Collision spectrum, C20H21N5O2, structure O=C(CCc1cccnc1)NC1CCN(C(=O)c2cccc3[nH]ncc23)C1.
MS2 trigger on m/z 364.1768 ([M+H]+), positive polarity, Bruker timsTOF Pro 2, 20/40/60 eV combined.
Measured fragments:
(90.0343, 0.13) C6H4N+ | (117.0453, 0.50) C7H5N2+ | (134.0604, 0.02) C8H8NO+ | (145.0404, 1.00) C8H5N2O+ | (231.1233, 0.02) C12H15N4O+ |
(364.1773, 0.72) C20H22N5O2+
CCS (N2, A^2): 181.0
